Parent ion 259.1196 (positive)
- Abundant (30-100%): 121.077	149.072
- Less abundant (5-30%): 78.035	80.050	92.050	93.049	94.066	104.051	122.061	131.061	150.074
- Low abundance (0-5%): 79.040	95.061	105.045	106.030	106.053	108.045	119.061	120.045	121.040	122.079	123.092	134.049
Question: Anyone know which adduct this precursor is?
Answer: [M+H]+
Question: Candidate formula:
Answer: C13H14N4O2
Question: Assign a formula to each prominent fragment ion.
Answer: 149.072 C8H9N2O+; 121.077 C7H9N2+; 92.050 C6H6N+; 80.050 C5H6N+; 78.035 C5H4N+
Question: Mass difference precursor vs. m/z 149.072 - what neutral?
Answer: C5H6N2O
Question: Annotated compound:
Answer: 2-(dimethylamino)-N-(3-hydroxypyridin-2-yl)pyridine-3-carboxamide
Question: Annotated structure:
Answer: CN(C)c1ncccc1C(=O)Nc1ncccc1O
Question: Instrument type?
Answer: Bruker timsTOF Pro 2
Question: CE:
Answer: 40 eV
Question: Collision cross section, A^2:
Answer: 155.7
